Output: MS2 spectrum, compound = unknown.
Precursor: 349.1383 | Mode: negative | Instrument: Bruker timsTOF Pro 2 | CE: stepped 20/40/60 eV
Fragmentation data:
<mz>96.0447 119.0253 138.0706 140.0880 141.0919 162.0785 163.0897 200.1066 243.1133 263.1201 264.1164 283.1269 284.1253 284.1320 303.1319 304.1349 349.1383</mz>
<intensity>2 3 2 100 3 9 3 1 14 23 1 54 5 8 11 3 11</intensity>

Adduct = [M+HCOO]-
Formula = C14H19F3N2O2
Smiles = c1coc(CNC(=O)NC2CCCCC2CC(F)(F)F)c1
